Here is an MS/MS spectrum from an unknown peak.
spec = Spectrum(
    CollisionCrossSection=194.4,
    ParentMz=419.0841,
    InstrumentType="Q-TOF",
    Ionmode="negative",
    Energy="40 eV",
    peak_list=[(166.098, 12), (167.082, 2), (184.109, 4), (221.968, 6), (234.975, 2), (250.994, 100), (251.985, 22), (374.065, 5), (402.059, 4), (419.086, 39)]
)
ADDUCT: [M-H]-
FRAGMENTS: 402.059 C17H17BrN5O2-; 374.065 C16H17BrN5O-; 250.994 C9H8BrN4-; 221.968 C8H5BrN3-; 166.098 C8H12N3O-
NEUTRAL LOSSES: H3N (ammonia) to 402.059; CH3NO (formamide (or NH3 + CO)) to 374.065
FORMULA: C17H21BrN6O2
SMILES: NC(=O)C1CCN(CC(=O)NCc2nc(-c3ccc(Br)cc3)n[nH]2)CC1
